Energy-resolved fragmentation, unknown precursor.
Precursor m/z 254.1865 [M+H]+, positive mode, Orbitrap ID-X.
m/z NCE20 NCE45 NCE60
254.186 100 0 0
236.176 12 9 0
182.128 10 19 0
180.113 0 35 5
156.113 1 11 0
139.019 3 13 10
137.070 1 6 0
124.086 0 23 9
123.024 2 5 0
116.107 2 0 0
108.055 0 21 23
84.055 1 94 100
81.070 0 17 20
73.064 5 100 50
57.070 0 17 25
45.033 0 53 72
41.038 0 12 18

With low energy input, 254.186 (C13H24N3O2+) is the prominent product ion; with high energy input, 84.055 (C3H6N3+) is.
1. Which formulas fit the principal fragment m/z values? 236.176 C13H22N3O+; 182.128 C9H16N3O+; 180.113 C9H14N3O+; 156.113 C7H14N3O+; 124.086 C6H10N3+; 108.055 C5H6N3+; 84.055 C3H6N3+; 81.070 C6H9+
2. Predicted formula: C13H23N3O2
3. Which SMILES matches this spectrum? COCC(C)n1ccc(NC(=O)CC(C)(C)C)n1
